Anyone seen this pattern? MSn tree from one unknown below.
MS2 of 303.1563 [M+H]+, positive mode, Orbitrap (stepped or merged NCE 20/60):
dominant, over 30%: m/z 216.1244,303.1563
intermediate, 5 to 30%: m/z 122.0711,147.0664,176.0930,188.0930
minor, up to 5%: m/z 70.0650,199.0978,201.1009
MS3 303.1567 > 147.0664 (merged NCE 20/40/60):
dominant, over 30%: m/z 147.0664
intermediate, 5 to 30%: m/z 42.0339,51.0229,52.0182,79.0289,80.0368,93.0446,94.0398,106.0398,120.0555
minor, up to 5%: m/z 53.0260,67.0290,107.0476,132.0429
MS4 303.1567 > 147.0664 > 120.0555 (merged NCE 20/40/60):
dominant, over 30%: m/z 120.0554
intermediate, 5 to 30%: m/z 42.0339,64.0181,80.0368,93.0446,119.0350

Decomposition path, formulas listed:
C14H19N6O2+ -(C7H12N2O2)-> C7H7N4+ -(CHN)-> C6H6N3+
Formula: C14H18N6O2. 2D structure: C1CC(N2CCOC2=O)CN1c1nc(C)nc2c1cnn2C. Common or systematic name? 3-(1-{1,6-dimethyl-1H-pyrazolo[3,4-d]pyrimidin-4-yl}pyrrolidin-3-yl)-1,3-oxazolidin-2-one.
